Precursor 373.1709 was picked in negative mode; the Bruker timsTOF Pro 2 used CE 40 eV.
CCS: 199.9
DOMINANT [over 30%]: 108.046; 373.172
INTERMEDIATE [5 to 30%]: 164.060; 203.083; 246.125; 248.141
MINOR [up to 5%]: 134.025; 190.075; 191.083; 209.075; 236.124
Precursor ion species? [M-H]-. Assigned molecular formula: C19H26N4O2S. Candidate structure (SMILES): CCc1nc(CN2CCC(CNC(=O)c3c(C)ccnc3O)CC2)cs1.
